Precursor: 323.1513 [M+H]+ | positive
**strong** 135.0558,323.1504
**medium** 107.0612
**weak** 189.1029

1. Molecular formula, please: C18H18N4O2
2. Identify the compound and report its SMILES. N#Cc1cccc(C2CN(C(=O)CCc3ccncn3)CCO2)c1
3. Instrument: Bruker timsTOF Pro 2
4. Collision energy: 20 eV
5. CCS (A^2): 169.8
